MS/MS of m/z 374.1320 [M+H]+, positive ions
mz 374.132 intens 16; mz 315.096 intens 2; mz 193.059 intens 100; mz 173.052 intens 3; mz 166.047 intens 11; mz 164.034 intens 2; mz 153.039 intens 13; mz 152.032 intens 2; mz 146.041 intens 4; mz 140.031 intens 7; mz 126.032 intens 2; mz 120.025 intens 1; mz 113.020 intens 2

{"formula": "C19H17F2N3O3", "fragments": "193.059 C10H7F2N2+; 146.041 C9H5FN+", "name": "2-(3-{[1-(2,4-difluorophenyl)-1H-pyrazol-3-yl]methoxy}phenoxy)-N-methylacetamide", "smiles": "CNC(=O)COc1cccc(OCc2ccn(-c3ccc(F)cc3F)n2)c1", "instrument": "Bruker timsTOF Pro 2", "collision_energy": "20/40/60 eV combined", "ccs": "176.4"}
